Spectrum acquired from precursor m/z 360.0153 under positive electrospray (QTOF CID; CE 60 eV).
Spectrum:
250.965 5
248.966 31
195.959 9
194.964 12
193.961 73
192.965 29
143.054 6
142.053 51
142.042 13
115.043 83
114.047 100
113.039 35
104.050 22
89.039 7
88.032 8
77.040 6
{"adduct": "[M+H]+", "formula": "C16H11BrFN3O", "smiles": "O=C(Nc1ccccc1F)c1[nH]nc(-c2ccccc2)c1Br"}
